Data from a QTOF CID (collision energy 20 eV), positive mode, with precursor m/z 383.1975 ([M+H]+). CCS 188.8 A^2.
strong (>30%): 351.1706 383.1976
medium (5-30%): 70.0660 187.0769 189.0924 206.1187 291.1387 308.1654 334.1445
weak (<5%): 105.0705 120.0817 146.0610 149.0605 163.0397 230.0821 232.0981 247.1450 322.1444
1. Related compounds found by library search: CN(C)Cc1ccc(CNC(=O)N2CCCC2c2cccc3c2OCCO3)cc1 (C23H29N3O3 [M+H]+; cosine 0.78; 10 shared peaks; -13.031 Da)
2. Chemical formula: C22H26N2O4
3. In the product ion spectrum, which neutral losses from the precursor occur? CH4O (methanol) to 351.1706
4. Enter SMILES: COCc1cccc(CNC(=O)N2CCCC2c2cccc3c2OCCO3)c1
